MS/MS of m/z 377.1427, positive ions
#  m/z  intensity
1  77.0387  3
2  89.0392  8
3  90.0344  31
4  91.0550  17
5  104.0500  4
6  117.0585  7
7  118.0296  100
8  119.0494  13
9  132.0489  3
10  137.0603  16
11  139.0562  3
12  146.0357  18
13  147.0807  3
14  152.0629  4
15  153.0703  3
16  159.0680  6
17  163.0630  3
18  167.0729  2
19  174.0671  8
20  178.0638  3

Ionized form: [M+H]+. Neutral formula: C18H18F2N4O3. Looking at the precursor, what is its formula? C18H19F2N4O3+. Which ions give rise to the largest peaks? 137.0603 C8H9O2+, 119.0494 C8H7O+, 104.0500 C7H6N+. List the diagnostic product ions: 77.0387 = phenyl. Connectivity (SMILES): C(F)(F)Oc1ccc(CNC(=O)c2ccc3c(c2)nnn3CC)cc1OC. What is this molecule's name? N-{[4-(difluoromethoxy)-3-methoxyphenyl]methyl}-1-ethyl-1H-1,2,3-benzotriazole-5-carboxamide. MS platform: Bruker timsTOF Pro 2. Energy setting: 60 eV. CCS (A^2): 186.5.
